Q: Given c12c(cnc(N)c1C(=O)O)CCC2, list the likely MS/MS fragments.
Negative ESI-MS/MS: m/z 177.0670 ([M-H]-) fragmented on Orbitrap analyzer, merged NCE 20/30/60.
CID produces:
104.0501 87
106.0657 41
131.0609 75
133.0766 999
177.0666 288
